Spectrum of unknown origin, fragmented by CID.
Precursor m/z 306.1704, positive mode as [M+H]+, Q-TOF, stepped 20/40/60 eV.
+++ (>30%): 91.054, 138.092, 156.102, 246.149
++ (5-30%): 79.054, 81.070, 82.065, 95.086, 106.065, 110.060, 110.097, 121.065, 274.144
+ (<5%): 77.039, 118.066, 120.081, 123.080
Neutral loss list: CH4O (methanol) to 274.144; C2H4O2 (acetic acid) to 246.149. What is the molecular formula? C17H23NO4. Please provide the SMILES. COC(C(=O)N1CCCCC1CCC(=O)O)c1ccccc1.
